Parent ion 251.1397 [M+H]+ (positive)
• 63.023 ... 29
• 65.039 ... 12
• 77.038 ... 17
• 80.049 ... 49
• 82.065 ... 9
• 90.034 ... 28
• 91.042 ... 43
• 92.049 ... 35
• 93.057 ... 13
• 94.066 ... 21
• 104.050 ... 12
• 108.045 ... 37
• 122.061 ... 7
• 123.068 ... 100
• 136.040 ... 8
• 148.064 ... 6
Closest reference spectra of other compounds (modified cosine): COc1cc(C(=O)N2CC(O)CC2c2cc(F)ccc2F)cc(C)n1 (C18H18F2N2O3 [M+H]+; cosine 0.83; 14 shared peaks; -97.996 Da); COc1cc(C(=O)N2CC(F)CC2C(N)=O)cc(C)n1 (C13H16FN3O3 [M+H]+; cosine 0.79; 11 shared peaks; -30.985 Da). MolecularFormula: C13H18N2O3. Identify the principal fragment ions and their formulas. 123.068 C7H9NO+, 108.045 C6H6NO+, 92.049 C6H6N+, 91.042 C6H5N+, 80.049 C5H6N+. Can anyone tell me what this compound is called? 1-(2-methoxy-6-methylpyridine-4-carbonyl)-5-methylpyrrolidin-3-ol. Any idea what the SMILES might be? COc1cc(C(=O)N2CC(O)CC2C)cc(C)n1. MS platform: Bruker timsTOF Pro 2. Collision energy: 60 eV. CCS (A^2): 160.8.
